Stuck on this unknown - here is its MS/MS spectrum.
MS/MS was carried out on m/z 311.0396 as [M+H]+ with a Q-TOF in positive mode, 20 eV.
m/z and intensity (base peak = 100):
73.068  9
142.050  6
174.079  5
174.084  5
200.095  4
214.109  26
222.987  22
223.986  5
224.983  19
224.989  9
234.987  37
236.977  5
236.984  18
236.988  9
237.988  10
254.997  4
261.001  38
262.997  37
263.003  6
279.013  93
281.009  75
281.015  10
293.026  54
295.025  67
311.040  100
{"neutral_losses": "H2O (water) to 293.026; CH4O (methanol) to 279.013; C4H8O2 (C4H8O2) to 222.987", "formula": "C13H15BrN2O2", "smiles": "O(C)C1CC(CO)N(c2ccc(C#N)cc2Br)C1"}
